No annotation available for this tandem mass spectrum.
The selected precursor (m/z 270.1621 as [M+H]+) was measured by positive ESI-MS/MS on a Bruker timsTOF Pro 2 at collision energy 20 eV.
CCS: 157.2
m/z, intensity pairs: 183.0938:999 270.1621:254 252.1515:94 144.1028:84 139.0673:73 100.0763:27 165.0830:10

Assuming [M+H]+, what neutral mass results? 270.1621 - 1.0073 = 269.1548 Da.
Taking C13H20FN3O2 from the 11 candidates at 10 ppm (+3.2 ppm error, RDBE 5).
So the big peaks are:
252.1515 C13H19FN3O+, loss of water (H2O)
183.0938 C9H12FN2O+, loss of morpholine (C4H9NO)
144.1028 C7H14NO2+, loss of C6H7FN2
139.0673 C7H8FN2+, loss of C6H13NO2
Assign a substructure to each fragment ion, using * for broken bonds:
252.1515 *C(CN1CCOCC1)CN(C)c1ccc(F)cn1
183.0938 *CC(O)CN(C)c1ccc(F)cn1
144.1028 *CC(O)CN1CCOCC1
139.0673 *CN(C)c1ccc(F)cn1
Structure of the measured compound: 1-[(5-fluoropyridin-2-yl)(methyl)amino]-3-(morpholin-4-yl)propan-2-ol, C13H20FN3O2, CN(CC(O)CN1CCOCC1)c1ccc(F)cn1.
